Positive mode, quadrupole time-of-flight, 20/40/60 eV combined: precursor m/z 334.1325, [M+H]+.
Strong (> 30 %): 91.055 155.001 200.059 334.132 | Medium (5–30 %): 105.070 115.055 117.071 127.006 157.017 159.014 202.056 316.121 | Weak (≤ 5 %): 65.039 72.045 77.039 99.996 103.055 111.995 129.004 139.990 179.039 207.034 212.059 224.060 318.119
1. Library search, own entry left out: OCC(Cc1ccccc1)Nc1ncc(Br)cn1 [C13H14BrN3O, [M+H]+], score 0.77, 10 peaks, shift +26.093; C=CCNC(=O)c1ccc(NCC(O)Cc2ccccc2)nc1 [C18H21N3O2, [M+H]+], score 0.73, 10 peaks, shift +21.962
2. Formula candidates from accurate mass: C11H24FNO7S (-1.6 ppm), C17H20ClN3O2 (+2.5 ppm), C16H20N3O3P (+3.0 ppm), C10H22F3N5S2 (-4.9 ppm), C11H25Cl2N3O4 (+9.0 ppm); 59 CHNOPSFCl formulas within 10 ppm
3. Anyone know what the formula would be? C17H20ClN3O2
4. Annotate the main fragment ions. 200.059 C8H11ClN3O+; 155.001 C6H4ClN2O+; 91.055 C7H7+
5. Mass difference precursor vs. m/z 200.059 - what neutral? C9H10O
6. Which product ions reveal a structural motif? 91.055 = benzyl/tropylium
7. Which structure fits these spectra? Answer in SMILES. CN(C)C(=O)c1cnc(NC(CO)Cc2ccccc2)c(Cl)c1
8. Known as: 5-chloro-6-[(1-hydroxy-3-phenylpropan-2-yl)amino]-N,N-dimethylpyridine-3-carboxamide
